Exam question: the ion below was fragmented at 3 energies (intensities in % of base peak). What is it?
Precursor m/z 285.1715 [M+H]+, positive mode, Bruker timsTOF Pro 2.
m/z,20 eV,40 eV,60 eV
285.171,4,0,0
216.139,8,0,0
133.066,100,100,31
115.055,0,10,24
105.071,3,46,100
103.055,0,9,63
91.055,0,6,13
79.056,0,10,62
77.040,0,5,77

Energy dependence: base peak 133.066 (C9H9O+) at low CE -> 105.071 (C8H9+) at high CE.
FRAGMENTS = 133.066 C9H9O+, 115.055 C9H7+, 105.071 C8H9+, 103.055 C8H7+, 91.055 C7H7+, 79.056 C6H7+, 77.040 C6H5+
FORMULA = C16H20N4O
SMILES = N1(C(=O)c2ccccc2CC)CCC(n2ccnn2)CC1
NAME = 1-(2-ethylbenzoyl)-4-(1H-1,2,3-triazol-1-yl)piperidine
